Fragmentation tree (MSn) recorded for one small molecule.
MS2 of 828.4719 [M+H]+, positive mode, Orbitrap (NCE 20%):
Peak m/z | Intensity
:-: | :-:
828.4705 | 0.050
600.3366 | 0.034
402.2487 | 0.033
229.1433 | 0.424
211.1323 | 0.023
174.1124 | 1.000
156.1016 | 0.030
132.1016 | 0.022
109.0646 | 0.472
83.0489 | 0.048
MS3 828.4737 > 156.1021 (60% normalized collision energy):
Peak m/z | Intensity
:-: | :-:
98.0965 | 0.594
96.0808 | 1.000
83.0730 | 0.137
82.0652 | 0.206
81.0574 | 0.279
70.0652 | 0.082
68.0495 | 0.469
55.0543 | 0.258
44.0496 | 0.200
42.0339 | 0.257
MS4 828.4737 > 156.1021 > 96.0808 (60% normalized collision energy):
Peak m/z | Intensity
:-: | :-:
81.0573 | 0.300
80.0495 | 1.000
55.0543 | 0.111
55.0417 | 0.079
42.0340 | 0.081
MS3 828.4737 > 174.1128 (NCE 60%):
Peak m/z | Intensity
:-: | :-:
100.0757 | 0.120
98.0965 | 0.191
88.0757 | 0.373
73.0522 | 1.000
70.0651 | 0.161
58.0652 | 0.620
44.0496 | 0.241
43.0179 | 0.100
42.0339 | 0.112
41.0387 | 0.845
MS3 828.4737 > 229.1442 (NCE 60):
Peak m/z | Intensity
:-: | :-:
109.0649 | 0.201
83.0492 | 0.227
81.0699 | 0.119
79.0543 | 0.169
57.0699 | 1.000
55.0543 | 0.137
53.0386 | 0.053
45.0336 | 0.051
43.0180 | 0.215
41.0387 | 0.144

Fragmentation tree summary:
C42H70NO15+ -(C34H56O13)-> C8H14NO2+ -(C2H4O2)-> C6H10N+
C42H70NO15+ -(C34H54O12)-> C8H16NO3+
C42H70NO15+ -(C30H49NO11)-> C12H21O4+
Formula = C42H69NO15
Smiles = COC1C(OC(C)=O)CC(=O)OC(C)CC=CC=CC(O)C(C)CC(CC=O)C1OC1OC(C)C(OC2CC(C)(O)C(OC(=O)CC(C)C)C(C)O2)C(N(C)C)C1O
Name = josamycin
